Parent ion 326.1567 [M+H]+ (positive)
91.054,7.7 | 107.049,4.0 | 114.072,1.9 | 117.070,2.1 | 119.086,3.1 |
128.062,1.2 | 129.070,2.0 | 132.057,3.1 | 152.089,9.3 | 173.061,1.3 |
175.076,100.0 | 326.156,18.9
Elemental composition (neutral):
C17H21F2NO3
Formula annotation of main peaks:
152.089 C6H12F2NO+; 132.057 C9H8O+; 119.086 C9H11+; 107.049 C7H7O+; 91.054 C7H7+
Putative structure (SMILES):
O=C(c1ccc2c(c1O)CCCC2)N1CCC(F)(F)C(CO)C1
MS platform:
Bruker timsTOF Pro 2
Energy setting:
20/40/60 eV combined
Collision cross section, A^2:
171.9
